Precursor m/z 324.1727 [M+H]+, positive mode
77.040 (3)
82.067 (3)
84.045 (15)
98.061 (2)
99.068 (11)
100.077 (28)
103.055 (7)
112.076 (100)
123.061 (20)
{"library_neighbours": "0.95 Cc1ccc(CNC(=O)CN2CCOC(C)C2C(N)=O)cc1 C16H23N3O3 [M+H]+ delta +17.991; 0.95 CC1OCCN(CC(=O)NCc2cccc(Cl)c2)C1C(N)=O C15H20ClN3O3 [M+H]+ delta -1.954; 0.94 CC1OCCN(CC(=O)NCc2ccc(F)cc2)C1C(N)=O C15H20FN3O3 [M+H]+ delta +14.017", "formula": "C16H22FN3O3", "groups": "amide, tertiary amine, benzene ring, morpholine, aryl fluoride", "smiles": "Cc1ccc(CNC(=O)CN2CCOC(C)C2C(N)=O)cc1F", "name": "(2R,3S)-4-({[(3-fluoro-4-methylphenyl)methyl]carbamoyl}methyl)-2-methylmorpholine-3-carboxamide", "instrument": "Bruker timsTOF Pro 2", "collision_energy": "60 eV", "ccs": "180.5"}
